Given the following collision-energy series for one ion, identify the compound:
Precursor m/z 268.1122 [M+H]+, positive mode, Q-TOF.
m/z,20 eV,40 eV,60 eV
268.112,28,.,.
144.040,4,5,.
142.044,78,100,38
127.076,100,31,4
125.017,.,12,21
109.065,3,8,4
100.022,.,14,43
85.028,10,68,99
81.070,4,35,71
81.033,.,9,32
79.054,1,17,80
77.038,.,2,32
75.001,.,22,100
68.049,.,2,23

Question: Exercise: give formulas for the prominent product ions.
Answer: 142.044 C5H8N3S+; 127.076 C7H11O2+; 125.017 C5H5N2S+; 85.028 C4H5O2+; 81.070 C6H9+; 81.033 C5H5O+; 79.054 C6H7+; 77.038 C6H5+
Question: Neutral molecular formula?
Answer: C12H17N3O2S
Question: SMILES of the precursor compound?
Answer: C1CC1c1nnc(NC(=O)CCC2CCCO2)s1
